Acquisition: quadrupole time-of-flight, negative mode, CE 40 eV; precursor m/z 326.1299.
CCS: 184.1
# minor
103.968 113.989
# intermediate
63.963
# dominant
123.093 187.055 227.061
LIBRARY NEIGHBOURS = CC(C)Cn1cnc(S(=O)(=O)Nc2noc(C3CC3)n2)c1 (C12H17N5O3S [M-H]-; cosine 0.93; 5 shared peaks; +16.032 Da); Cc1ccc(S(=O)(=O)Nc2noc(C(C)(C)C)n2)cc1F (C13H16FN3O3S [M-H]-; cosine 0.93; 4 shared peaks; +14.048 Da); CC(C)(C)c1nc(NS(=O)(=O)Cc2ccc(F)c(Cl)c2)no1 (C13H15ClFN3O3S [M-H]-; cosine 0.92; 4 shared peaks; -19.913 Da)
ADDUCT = [M-H]-
FORMULA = C13H21N5O3S
SMILES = n1cn(C(C)CC)cc1S(=O)(=O)Nc1noc(C(C)(C)C)n1
